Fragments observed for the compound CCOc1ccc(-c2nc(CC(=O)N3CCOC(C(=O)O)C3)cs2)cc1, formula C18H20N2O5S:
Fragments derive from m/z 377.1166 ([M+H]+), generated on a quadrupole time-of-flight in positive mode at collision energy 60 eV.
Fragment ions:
>30%: 70.9953 120.0448 148.0762 190.0327 218.0640
5-30%: 86.0604 163.0214 191.0407
<5%: 135.0264 146.0613 156.0450 218.0273
CCS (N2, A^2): 191.2
